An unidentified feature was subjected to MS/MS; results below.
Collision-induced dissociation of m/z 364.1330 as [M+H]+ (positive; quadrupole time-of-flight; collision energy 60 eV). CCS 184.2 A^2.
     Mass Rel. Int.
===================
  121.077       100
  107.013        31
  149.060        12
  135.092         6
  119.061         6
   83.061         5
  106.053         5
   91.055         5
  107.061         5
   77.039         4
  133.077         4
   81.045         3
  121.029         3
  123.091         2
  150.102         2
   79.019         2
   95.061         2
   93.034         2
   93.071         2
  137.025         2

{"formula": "C17H21N3O4S", "smiles": "O=S(=O)(NCC1CCn2ccnc2C1)c1ccc2c(c1)OCCCO2"}
